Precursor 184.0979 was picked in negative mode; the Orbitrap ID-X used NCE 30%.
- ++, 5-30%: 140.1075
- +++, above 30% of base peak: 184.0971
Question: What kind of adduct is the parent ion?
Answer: [M-H]-
Question: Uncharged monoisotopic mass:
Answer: 185.1052
Question: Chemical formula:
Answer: C9H15NO3
Question: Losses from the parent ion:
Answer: CO2 (carbon dioxide) to 140.1075
Question: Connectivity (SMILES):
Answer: CC(C)CN1CC(C(=O)O)CC1=O
